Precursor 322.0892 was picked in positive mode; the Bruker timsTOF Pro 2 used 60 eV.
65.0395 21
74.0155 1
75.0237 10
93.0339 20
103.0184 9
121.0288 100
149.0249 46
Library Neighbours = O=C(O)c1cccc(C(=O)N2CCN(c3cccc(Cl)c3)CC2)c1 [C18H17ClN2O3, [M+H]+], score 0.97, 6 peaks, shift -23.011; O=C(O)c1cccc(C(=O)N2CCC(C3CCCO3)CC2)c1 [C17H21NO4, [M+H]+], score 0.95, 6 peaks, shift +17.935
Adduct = [M+H]+
Candidate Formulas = C7H15F3N5O4P (+1.7 ppm), C16H13F2NO4 (+2.1 ppm), C16H14ClF2N3 (-7.8 ppm), C14H12F5NO2 (+9.7 ppm), C14H21ClFNS2 (+9.7 ppm); 70 CHNOPSFCl formulas within 10 ppm
Formula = C16H13F2NO4
Fragments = 121.0288 C7H5O2+; 103.0184 C7H3O+; 93.0339 C6H5O+
Smiles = O=C(O)c1cccc(C(=O)NCCOc2ccc(F)cc2F)c1
Name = 3-{[2-(2,4-difluorophenoxy)ethyl]carbamoyl}benzoic acid
